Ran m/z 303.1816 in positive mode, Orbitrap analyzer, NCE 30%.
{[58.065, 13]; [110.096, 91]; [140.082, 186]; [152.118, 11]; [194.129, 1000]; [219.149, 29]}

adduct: [M+H]+
formula: C16H22N4O2
groups: tertiary amine; pyridine; piperidine
smiles: Cc1cccc(OCC2CCCN(Cc3noc(C)n3)C2)n1
